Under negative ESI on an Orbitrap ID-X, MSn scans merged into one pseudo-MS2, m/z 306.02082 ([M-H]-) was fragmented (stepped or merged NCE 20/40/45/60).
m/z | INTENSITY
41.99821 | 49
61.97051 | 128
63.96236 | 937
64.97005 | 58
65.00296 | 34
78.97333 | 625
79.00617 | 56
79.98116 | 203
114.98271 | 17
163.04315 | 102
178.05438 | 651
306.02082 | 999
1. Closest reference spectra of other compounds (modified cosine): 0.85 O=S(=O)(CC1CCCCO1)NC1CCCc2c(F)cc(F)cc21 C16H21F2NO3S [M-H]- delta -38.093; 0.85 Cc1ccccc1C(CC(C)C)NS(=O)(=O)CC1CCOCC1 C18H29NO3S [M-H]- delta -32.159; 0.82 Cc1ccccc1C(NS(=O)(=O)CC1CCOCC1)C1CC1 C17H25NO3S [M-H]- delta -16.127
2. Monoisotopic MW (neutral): 307.0281
3. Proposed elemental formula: C11H14ClNO5S
4. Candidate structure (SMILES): O=C(NS(=O)(=O)CC1CCCCO1)c1ccc(Cl)o1
